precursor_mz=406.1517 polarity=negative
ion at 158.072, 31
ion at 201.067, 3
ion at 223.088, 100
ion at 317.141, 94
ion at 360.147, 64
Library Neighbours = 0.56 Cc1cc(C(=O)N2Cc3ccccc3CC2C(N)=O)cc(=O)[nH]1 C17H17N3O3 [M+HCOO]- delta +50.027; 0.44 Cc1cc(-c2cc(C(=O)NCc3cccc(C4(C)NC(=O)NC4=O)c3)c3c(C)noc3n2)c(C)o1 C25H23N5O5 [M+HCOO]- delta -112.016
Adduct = [M+HCOO]-
Formula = C20H19N5O2
Fragments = 360.147 C20H18N5O2-; 317.141 C19H17N4O-; 223.088 C14H11N2O-; 201.067 C11H9N2O2-; 158.072 C9H8N3-
Neutral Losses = CH2O2 (formic acid from the adduct) to 360.147
Smiles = C1Cc2ccccc2C(C(N)=O)N1C(=O)c1cnn(-c2ccncc2)c1C
Instrument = Bruker timsTOF Pro 2
Collision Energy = 20 eV
Ccs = 193.5
